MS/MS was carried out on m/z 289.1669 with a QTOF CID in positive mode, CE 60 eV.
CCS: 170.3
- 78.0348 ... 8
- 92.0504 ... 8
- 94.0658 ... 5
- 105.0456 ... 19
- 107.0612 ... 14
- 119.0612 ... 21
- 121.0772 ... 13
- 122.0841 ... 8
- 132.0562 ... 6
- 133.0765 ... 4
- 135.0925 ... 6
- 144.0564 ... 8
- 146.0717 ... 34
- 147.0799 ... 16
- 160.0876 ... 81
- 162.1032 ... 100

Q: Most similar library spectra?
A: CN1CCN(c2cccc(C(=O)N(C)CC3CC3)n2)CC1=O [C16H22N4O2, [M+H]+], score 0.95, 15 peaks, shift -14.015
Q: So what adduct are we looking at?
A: [M+H]+
Q: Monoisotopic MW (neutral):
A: 288.1586
Q: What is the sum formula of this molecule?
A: C15H20N4O2
Q: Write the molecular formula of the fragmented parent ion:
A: C15H21N4O2+
Q: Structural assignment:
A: CN1CCN(c2cccc(C(=O)N3CCCC3)n2)CC1=O
Q: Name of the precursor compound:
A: 1-methyl-4-[6-(pyrrolidine-1-carbonyl)pyridin-2-yl]piperazin-2-one
